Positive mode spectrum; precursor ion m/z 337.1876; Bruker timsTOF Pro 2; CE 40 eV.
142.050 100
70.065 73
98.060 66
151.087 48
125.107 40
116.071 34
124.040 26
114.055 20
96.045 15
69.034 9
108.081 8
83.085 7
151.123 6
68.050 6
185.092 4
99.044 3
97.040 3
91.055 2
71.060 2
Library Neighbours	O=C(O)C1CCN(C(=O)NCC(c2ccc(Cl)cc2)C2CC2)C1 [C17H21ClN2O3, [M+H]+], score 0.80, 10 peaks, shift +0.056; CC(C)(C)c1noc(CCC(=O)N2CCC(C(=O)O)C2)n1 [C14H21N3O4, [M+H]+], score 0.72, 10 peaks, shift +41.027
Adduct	[M+H]+
Formula	C16H24N4O4
Fragments	151.087 C8H11N2O+; 142.050 C6H8NO3+; 125.107 C7H13N2+; 98.060 C5H8NO+; 70.065 C4H8N+
Diagnostic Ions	70.065 = pyrrolinium (proline/pyrrolidine immonium)
Smiles	CC(NC(=O)N1CCC(C(=O)O)C1)c1nc(C2CCCCC2)no1
